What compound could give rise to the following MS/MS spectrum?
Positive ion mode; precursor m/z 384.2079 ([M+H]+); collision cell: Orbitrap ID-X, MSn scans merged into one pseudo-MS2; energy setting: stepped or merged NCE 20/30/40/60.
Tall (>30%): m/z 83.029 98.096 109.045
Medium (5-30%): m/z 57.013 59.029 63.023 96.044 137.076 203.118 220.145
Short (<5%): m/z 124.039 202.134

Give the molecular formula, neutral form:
C22H26FN3O2
Elucidated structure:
CC(C)(C(=O)N1CCC(CNC(=O)c2ccccn2)CC1)c1ccc(F)cc1
